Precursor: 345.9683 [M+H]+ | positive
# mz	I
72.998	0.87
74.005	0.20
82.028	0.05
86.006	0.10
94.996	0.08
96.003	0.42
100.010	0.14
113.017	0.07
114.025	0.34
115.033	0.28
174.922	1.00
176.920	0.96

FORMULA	C11H12BrN3OS2
PRECURSOR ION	C11H13BrN3OS2+
FRAGMENTS	174.922 C5H4BrS+; 114.025 C4H6N2S+; 96.003 C5H4S+
SMILES	CNc1ncc(C(=O)N(C)Cc2cc(Br)cs2)s1
INSTRUMENT	Bruker timsTOF Pro 2
COLLISION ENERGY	60 eV
CCS	172.5
